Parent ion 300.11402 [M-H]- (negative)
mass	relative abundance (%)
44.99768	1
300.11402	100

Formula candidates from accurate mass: C19H15N3O (-0.7 ppm), C9H21F2N5S2 (+2.2 ppm), C10H21ClFN3O4 (+2.8 ppm), C10H24ClN3O3S (-4.6 ppm); 18 CHNOPSFCl formulas within 5 ppm
Which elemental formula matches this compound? C19H15N3O
Which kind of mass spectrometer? Orbitrap ID-X
Collision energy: 20% (normalized)
